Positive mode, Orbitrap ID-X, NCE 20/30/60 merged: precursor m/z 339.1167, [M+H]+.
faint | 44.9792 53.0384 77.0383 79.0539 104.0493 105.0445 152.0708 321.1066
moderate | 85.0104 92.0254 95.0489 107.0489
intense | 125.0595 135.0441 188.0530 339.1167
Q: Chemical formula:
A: C19H18N2O2S
Q: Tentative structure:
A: COc1cccc(C(=O)NCCc2csc(-c3ccccc3)n2)c1
